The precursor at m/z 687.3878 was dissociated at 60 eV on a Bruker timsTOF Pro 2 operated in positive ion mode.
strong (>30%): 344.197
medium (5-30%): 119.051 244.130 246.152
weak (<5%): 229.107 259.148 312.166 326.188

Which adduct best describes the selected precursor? [2M+H]+. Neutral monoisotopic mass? 343.1896. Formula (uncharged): C19H25N3O3. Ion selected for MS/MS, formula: C38H51N6O6+. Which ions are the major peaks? 344.197 C19H26N3O3+, 119.051 C8H7O+. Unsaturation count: 9. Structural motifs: amide; methoxy; benzene ring; morpholine; imidazole. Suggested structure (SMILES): C1(COC)CN(C(=O)c2cccc(Cn3ccnc3)c2)CC(C)(C)O1.
